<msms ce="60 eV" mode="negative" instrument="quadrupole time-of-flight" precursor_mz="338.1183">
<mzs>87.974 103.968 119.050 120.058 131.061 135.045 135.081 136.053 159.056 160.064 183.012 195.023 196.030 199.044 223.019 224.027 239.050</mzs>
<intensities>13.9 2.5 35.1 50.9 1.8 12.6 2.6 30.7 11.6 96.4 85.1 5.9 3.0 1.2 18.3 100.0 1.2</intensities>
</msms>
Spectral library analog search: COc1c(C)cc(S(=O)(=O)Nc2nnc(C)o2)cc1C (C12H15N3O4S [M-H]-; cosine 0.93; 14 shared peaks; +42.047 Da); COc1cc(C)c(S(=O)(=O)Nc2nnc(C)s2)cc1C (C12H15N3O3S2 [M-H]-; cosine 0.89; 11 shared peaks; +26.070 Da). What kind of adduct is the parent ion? [M-H]-. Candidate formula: C15H21N3O4S. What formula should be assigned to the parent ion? C15H20N3O4S-. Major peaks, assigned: 183.012 C8H7O3S-, 120.058 C6H6N3-, 119.050 C8H7O-. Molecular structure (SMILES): c1(NS(=O)(=O)c2cc(C)c(OC)c(C)c2)nnc(C(C)(C)C)o1.
